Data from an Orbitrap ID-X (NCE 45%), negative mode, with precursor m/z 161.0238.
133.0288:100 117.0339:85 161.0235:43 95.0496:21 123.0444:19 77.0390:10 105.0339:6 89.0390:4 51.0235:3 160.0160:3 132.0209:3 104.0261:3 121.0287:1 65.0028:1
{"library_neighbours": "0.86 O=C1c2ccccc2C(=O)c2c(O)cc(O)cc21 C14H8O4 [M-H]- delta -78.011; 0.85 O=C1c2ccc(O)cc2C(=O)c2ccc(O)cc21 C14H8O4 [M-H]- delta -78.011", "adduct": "[M-H]-", "formula": "C9H6O3", "groups": "phenol; benzene ring", "name": "6-Hydroxycoumarin", "smiles": "c1cc(O)cc2ccc(=O)oc12"}
